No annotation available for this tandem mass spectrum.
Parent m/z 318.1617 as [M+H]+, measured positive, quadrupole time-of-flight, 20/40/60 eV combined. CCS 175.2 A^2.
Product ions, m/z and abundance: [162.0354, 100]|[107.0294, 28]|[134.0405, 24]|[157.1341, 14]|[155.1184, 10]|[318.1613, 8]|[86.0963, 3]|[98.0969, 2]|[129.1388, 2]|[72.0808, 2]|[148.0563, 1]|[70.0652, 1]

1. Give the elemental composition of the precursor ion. C17H21FN3O2+
2. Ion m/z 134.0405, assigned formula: C8H5FN+
3. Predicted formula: C17H20FN3O2
4. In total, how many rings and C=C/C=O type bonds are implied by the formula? 9
5. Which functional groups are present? amide; lactam; benzene ring; indole; aryl fluoride
6. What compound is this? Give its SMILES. N1(CCC)CCCN(C(=O)c2cc3c(F)cccc3[nH]2)CC1=O
